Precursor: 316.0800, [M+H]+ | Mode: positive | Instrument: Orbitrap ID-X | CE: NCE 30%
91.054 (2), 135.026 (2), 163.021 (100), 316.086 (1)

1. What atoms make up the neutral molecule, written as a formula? C17H14FNO2S
2. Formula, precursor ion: C17H15FNO2S+
3. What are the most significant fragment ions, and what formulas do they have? 163.021 C9H7OS+
4. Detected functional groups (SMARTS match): amide, benzene ring, furan, thiophene, aryl fluoride
5. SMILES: O=C(Cc1ccc(F)cc1)NCc1ccc(-c2cccs2)o1
